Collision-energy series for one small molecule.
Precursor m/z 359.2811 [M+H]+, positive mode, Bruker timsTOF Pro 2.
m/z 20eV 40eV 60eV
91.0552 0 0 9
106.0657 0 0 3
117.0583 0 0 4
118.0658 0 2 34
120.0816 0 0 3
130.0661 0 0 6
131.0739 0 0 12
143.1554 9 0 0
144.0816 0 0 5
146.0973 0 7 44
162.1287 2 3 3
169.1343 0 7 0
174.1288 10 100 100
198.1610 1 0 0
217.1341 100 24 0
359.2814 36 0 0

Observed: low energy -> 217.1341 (C13H17N2O+) base peak; high energy -> 174.1288 (C12H16N+) base peak.
FRAGMENTS: 217.1341 C13H17N2O+, 174.1288 C12H16N+, 146.0973 C10H12N+, 131.0739 C9H9N+, 118.0658 C8H8N+
FORMULA: C21H34N4O
SMILES: CCN(C)CC1CCN(C(=O)NCc2ccccc2N2CCCCC2)C1
